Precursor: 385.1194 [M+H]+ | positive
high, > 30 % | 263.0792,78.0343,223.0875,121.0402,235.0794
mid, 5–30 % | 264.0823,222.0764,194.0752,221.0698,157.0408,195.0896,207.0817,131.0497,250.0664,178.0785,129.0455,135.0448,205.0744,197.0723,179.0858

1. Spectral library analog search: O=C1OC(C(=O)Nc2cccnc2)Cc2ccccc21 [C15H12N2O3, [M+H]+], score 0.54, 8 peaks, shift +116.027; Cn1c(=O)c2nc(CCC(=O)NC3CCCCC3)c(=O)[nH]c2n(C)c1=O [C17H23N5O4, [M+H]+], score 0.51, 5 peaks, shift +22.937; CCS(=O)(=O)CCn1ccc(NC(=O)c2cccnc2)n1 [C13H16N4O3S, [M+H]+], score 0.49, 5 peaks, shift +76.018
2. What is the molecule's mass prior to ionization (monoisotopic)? 384.1110
3. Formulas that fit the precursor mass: C13H20ClF3N6S (+2.7 ppm), C23H16N2O4 (+2.9 ppm), C14H19F3N2O7 (-6.0 ppm); 155 CHNOPSFCl formulas within 10 ppm
4. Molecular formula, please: C23H16N2O4
5. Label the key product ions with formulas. 207.0817 C15H11O+; 121.0402 C6H5N2O+; 78.0343 C5H4N+
6. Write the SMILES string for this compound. Cc1ccc2oc3c(c(=O)c2c1)C(c1cccc(O)c1)N(c1ccccn1)C3=O
7. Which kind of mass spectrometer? Bruker timsTOF Pro 2
8. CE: 60 eV
